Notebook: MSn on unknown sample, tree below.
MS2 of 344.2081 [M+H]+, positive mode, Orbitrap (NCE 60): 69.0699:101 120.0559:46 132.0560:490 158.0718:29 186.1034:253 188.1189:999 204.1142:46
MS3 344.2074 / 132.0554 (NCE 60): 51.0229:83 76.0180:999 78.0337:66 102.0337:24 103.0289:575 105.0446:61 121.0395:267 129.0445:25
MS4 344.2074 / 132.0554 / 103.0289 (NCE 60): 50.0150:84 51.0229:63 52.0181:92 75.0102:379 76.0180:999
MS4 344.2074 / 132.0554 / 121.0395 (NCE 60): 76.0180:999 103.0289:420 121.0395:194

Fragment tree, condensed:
C18H26N5O2+, minus C11H20N2O2 gives C7H6N3+, minus CH3N gives C6H3N2+
Q: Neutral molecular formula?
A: C18H25N5O2
Q: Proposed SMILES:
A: CCCCN(C)C(=O)c1nc(-c2ccnc(N3CCCCC3)c2)no1
Q: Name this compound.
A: N-BUTYL-N-METHYL-3-[2-(PIPERIDIN-1-YL)PYRIDIN-4-YL]-1,2,4-OXADIAZOLE-5-CARBOXAMIDE
